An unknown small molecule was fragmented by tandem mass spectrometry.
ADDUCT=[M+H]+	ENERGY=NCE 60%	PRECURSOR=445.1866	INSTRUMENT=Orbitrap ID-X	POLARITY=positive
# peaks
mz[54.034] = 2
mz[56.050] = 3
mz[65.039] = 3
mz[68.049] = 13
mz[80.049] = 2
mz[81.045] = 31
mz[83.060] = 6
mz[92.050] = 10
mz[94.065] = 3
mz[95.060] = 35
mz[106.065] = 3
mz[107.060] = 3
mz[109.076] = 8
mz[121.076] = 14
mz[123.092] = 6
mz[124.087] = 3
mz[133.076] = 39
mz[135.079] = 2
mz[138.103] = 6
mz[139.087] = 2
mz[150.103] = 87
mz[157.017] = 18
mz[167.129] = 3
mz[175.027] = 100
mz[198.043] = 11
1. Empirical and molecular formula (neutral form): C20H25ClN8O2
2. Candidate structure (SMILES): CCc1n[nH]c(C(=O)N2CC(NC(=O)CCc3cn[nH]c3)C(c3cnn(C)c3)C2)c1Cl
